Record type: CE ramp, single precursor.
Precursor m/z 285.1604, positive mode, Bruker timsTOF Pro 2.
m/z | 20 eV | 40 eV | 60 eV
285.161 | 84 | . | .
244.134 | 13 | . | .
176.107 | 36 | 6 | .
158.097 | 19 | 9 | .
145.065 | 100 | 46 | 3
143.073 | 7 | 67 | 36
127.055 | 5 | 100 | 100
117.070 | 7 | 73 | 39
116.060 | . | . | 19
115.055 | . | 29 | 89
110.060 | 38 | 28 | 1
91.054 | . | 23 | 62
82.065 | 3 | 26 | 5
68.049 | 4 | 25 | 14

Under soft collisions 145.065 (C10H9O+) leads; under hard collisions 127.055 (C10H7+) leads.
1. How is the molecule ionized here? [M+H]+
2. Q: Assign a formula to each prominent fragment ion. 176.107 C11H14NO+, 158.097 C11H12N+, 145.065 C10H9O+, 143.073 C10H9N+, 127.055 C10H7+, 117.070 C9H9+, 115.055 C9H7+, 110.060 C6H8NO+
3. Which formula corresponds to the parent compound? C17H20N2O2
4. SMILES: Cc1noc(C)c1CN(C)C(=O)C1CC1c1ccccc1
5. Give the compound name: N-[(3,5-dimethyl-1,2-oxazol-4-yl)methyl]-N-methyl-2-phenylcyclopropane-1-carboxamide
